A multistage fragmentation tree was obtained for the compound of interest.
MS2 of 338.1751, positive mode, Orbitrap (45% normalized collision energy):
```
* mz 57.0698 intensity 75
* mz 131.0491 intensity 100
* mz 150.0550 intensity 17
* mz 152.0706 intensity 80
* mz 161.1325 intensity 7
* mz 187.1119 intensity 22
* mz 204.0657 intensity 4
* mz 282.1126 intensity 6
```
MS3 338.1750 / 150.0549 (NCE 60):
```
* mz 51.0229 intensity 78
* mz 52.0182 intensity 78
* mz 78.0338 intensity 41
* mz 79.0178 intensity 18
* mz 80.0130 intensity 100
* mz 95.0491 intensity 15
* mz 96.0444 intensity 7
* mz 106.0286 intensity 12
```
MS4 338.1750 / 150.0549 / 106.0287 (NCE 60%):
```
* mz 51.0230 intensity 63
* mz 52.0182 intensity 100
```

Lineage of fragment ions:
C21H24NO3+, minus C13H16O gives C8H8NO2+, minus C2H4O gives C6H4NO+
1. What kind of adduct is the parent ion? [M+H]+
2. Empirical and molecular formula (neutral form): C21H23NO3
3. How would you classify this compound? Phenylpropanoids and polyketides > Cinnamic acids and derivatives > Cinnamic acid amides
4. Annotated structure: CC(C)(C)c1ccc(C=CC(=O)Nc2ccc3c(c2)OCCO3)cc1
